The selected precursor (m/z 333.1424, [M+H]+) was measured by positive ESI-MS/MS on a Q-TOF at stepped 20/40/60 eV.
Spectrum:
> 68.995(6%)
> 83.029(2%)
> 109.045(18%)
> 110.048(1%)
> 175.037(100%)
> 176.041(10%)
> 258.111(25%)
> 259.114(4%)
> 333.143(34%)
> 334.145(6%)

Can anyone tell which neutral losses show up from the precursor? C2H5NO2 (glycine) to 258.111
What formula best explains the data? C15H19F3N2O3
Annotated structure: CC1(NCC(=O)O)CCN(Cc2ccc(OC(F)(F)F)cc2)C1
